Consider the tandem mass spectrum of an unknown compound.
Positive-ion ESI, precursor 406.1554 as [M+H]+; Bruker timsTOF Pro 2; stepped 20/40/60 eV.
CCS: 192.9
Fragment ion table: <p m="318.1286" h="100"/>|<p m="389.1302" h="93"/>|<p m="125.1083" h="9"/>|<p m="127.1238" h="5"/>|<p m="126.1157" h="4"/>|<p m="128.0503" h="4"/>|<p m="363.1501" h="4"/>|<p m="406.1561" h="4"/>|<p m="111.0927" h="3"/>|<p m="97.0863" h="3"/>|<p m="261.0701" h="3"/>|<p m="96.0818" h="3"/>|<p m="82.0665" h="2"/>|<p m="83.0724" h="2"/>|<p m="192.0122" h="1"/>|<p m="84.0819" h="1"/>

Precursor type [M+H]+; M(neutral) = 406.1554 - 1.0073 = 405.1481 Da.
Accurate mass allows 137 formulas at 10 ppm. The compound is C18H23N5O4S (+2.6 ppm, 10 rings plus double bonds).
Main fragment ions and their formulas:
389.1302 C18H21N4O4S+, loss of ammonia (H3N)
363.1501 C17H23N4O3S+, loss of isocyanic acid (CHNO)
318.1286 C16H20N3O2S+, loss of C2H4N2O2
128.0503 C9H6N+, loss of C9H18N4O4S
127.1238 C7H15N2+, loss of C11H9N3O4S
126.1157 C7H14N2+, loss of C11H10N3O4S
125.1083 C7H13N2+, loss of C11H11N3O4S
Pieces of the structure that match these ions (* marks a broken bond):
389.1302 *C(=O)NC(=O)C(C)N1CCCN(S(=O)(=O)c2cccc3cnccc23)CC1
363.1501 *NC(=O)C(C)N1CCCN(S(=O)(=O)c2cccc3cnccc23)CC1
318.1286 *C(C)N1CCCN(S(=O)(=O)c2cccc3cnccc23)CC1
128.0503 *c1cccc2cnccc12
So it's CC(C(=O)NC(N)=O)N1CCCN(S(=O)(=O)c2cccc3cnccc23)CC1, which fits C18H23N5O4S.
